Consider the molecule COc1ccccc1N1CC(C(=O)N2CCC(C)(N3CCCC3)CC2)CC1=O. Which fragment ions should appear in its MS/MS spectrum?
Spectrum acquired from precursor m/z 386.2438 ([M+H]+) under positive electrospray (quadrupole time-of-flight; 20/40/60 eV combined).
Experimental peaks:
strong | 136.0765 [C8H10NO+] 386.2452 [C22H32N3O3+]
medium | 72.0813 [C4H10N+] 84.0814 [C5H10N+] 120.0450 [C7H6NO+] 121.0528 [C7H7NO+] 180.1028 [C10H14NO2+] 315.1715 [C18H23N2O3+]
weak | 162.0920 [C10H12NO+]
CCS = 185.5
